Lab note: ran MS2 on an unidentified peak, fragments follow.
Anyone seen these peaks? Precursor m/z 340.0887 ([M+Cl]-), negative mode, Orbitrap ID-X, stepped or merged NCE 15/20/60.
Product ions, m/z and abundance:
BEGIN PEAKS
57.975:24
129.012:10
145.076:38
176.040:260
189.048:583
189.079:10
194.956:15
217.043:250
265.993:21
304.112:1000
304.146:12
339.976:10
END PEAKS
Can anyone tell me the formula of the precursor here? C15H19ClN3O2S-. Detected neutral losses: ClH (hydrogen chloride) to 304.112. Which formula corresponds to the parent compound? C15H19N3O2S. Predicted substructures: amide, thioether, benzene ring, morpholine, imidazole. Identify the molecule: 2-(4,5-Dimethyl-1H-benzoimidazol-2-ylsulfanyl)-1-morpholin-4-yl-ethanone. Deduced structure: Cc1ccc2[nH]c(SCC(=O)N3CCOCC3)nc2c1C.
